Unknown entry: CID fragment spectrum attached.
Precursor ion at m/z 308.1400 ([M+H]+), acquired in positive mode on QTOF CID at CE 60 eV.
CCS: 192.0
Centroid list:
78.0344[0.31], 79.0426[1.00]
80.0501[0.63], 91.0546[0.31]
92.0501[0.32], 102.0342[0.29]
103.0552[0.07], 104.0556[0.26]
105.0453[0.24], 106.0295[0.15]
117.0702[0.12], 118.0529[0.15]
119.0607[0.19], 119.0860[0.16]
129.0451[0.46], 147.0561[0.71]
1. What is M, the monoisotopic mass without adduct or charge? 307.1321
2. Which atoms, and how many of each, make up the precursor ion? C18H18N3O2+
3. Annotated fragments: 147.0561 C8H7N2O+, 80.0501 C5H6N+, 79.0426 C5H5N+
4. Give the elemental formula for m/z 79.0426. C5H5N+
5. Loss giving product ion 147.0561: C10H11NO
6. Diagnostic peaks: 91.0546 = benzyl/tropylium
7. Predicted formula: C18H17N3O2
8. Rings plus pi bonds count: 12
9. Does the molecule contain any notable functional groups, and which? amide; benzene ring; pyridine
10. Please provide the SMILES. CCc1ccc(CNC(=O)c2cc(-c3cccnc3)on2)cc1
